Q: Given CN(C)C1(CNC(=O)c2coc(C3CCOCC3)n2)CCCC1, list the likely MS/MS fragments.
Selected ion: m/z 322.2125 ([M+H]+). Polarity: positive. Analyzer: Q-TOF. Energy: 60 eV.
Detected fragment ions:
> 77.0390 / 0.281 C6H5+
> 79.0551 / 0.775 C6H7+
> 80.0506 / 0.085 C5H6N+
> 81.0706 / 0.768 C6H9+
> 85.0652 / 0.059 C5H9O+
> 93.0580 / 0.102 C6H7N+
> 94.0660 / 0.575 C6H8N+
> 95.0498 / 0.056
> 96.0815 / 0.272 C6H10N+
> 106.0659 / 0.350 C7H8N+
> 107.0497 / 0.075 C7H7O+
> 122.0610 / 0.452 C7H8NO+
> 124.0408 / 0.072 C6H6NO2+
> 124.0766 / 0.272 C7H10NO+
> 134.0611 / 0.260 C8H8NO+
> 150.0560 / 0.709 C8H8NO2+
> 152.0718 / 0.618 C8H10NO2+
> 162.0563 / 0.162 C9H8NO2+
> 180.0666 / 1.000 C9H10NO3+
> 198.0774 / 0.120
Collision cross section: 185.4
